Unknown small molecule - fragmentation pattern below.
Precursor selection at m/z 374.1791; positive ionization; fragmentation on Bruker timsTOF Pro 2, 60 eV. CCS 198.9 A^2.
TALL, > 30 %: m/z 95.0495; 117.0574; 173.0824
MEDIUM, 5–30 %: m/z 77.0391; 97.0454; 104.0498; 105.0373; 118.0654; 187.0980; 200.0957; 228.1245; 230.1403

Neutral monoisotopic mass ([M+H]+): 374.1791 - 1.0073 = 373.1718 Da
My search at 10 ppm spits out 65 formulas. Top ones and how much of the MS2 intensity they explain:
C19H21F2N5O +1.1 ppm, 100%
C18H28FNO4S -1.3 ppm, 100%
C17H26F2N3O2P -3.3 ppm, 100%
Equal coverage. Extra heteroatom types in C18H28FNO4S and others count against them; C19H21F2N5O stands (+1.1 ppm, RDBE 11).
Product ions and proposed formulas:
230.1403 C12H16N5+, loss of C7H6F2O
187.0980 C10H11N4+, loss of C9H11F2NO
173.0824 C9H9N4+, loss of C10H13F2NO
118.0654 C8H8N+, loss of C11H14F2N4O
105.0373 C4H5F2N+, loss of C15H17N4O
97.0454 C6H6F+, loss of C13H16FN5O
95.0495 C6H7O+, loss of C13H15F2N5
Fragment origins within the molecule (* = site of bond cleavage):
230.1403 *N1CCN(c2cc(-c3cccnc3)n[nH]2)CC1
Identified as O=C(N1CCN(c2cc(-c3cccnc3)n[nH]2)CC1)C12CCCC1C2(F)F (molecular formula C19H21F2N5O).
